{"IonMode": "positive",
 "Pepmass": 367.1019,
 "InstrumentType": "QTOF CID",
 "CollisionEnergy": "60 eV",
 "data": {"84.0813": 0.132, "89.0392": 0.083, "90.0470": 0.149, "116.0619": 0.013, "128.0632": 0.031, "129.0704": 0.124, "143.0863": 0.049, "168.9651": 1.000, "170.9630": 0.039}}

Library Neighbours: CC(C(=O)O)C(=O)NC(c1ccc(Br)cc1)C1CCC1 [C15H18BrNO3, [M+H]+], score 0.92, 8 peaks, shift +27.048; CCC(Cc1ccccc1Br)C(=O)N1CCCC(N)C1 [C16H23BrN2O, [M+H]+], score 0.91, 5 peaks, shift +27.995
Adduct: [M+H]+
Neutral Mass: 366.0943
Formula: C17H23BrN2O2
Rdbe: 7
Smiles: CC1(O)CCN(C(=O)NC(c2ccc(Br)cc2)C2CCC2)C1
